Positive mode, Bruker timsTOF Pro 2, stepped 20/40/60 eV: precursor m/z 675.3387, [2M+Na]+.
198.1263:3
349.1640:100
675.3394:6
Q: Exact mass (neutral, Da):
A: 326.1743
Q: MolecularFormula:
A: C18H22N4O2
Q: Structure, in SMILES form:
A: COc1cncnc1NC(=O)N1CCCC1c1cccc(C)c1C
